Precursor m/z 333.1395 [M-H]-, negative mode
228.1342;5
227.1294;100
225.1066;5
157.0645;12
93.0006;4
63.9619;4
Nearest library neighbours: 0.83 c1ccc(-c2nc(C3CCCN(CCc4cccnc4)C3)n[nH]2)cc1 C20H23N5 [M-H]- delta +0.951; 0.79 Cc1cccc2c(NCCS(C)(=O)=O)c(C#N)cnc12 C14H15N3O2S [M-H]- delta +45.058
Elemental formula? C16H22N4O2S
Can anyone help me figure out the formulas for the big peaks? 227.1294 C13H15N4-; 93.0006 C2H5O2S-; 63.9619 O2S-
Molecular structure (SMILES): CS(=O)(=O)CCN1CCCC(c2n[nH]c(-c3ccccc3)n2)C1
Instrument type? Bruker timsTOF Pro 2
Collision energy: 40 eV
CCS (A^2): 205.0
